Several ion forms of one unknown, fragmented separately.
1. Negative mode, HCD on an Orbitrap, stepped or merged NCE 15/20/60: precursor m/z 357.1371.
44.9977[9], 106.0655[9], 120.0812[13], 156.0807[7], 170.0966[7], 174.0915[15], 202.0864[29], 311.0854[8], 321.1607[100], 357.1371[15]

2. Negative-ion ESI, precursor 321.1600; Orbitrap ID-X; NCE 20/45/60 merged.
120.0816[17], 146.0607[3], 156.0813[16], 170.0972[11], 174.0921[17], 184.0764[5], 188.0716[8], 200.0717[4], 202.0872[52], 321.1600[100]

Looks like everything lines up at 322.1677 from 357.1371 as [M+Cl]-; 322.1673 from 321.1600 as [M-H]- neutral.
Q: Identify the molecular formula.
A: C20H22N2O2
Q: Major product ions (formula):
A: from the [M-H]- precursor, 202.0872 C12H12NO2-; 174.0921 C11H12NO-; 170.0972 C12H12N-; 156.0813 C11H10N-; 120.0816 C8H10N-
Q: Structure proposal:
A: Cc1cccc(C)c1NC(=O)C1CC(=O)N(Cc2ccccc2)C1
